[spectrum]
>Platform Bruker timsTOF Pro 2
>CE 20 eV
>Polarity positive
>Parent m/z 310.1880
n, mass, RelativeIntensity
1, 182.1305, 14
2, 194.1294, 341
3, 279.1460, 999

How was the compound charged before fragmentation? [M+H]+. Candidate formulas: C14H23N5O3 (+2.1 ppm), C12H28N3O4P (-3.3 ppm), C9H24ClN9O (+4.8 ppm), C14H23F4N3 (-6.8 ppm), C14H26ClF2N3 (+7.7 ppm); 14 CHNOPSFCl formulas within 10 ppm. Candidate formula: C14H23N5O3. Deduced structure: CNC(=O)NC(=O)CCN1CCN(Cc2cc(C)no2)CC1.
